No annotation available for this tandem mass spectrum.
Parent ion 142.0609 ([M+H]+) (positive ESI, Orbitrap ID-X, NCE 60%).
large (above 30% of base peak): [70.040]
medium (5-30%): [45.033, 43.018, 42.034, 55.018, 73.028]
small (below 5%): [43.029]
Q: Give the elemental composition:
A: C5H7N3O2
Q: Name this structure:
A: 3-(1H-1,2,3-triazol-1-yl)propanoic acid
Q: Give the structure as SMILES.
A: O=C(O)CCn1ccnn1
